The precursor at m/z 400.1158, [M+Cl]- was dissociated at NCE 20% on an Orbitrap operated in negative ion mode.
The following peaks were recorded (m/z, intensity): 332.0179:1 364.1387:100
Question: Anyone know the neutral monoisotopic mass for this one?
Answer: 365.1463
Question: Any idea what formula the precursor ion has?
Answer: C17H18ClF3N5O-
Question: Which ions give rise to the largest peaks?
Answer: 364.1387 C17H17F3N5O-
Question: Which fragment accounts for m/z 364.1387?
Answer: C17H17F3N5O-
Question: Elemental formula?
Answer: C17H18F3N5O
Question: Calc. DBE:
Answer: 10
Question: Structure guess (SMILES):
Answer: CN1CCN(c2ncc(NC(=O)c3ccc(C(F)(F)F)cc3)cn2)CC1
